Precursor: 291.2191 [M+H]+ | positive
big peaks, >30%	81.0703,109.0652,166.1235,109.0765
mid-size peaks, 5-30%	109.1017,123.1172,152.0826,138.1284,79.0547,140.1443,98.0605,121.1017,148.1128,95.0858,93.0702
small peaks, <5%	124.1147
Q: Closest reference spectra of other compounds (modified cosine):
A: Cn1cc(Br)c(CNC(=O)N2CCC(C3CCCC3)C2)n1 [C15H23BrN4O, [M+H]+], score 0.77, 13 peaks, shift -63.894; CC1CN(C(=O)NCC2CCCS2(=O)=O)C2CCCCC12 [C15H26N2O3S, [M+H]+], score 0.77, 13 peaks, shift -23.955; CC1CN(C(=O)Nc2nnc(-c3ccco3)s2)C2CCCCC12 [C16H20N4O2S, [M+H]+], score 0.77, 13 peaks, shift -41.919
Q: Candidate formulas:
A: C15H31ClN2O (-2.3 ppm), C16H26N4O (+4.0 ppm), C13H30N4OS (-7.6 ppm); 8 CHNOPSFCl formulas within 10 ppm
Q: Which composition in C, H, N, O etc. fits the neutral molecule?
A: C16H26N4O
Q: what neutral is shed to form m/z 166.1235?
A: C6H11N3
Q: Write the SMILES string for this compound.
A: CC1CN(C(=O)NCCc2cnn(C)c2)C2CCCCC12
Q: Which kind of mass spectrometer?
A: Bruker timsTOF Pro 2
Q: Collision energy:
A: 40 eV
